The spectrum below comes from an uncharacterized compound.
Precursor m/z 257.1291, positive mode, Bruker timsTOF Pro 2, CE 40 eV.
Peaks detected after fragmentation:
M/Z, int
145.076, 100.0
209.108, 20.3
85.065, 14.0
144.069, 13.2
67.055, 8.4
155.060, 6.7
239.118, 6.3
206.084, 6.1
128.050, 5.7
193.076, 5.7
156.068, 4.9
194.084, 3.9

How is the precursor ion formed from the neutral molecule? [M+H]+
Write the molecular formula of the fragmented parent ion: C15H17N2O2+
Deduce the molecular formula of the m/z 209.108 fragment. C14H13N2+
Which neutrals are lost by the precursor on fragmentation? H2O (water) to 239.118
Formula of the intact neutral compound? C15H16N2O2
Elucidated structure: O=C(Nc1cccc2cccnc12)C1CCOCC1
